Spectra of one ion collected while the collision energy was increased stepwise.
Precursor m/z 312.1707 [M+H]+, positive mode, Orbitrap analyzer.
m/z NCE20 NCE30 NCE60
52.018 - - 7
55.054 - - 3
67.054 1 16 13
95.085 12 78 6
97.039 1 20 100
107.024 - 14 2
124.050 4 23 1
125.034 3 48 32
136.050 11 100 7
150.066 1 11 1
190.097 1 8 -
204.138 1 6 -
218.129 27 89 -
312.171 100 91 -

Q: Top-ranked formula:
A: C18H21N3O2
Q: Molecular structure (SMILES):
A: O=C(c1cnccn1)N1CCC(CCOc2ccccc2)CC1
Q: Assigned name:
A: 2-[4-(2-PHENOXYETHYL)PIPERIDINE-1-CARBONYL]PYRAZINE
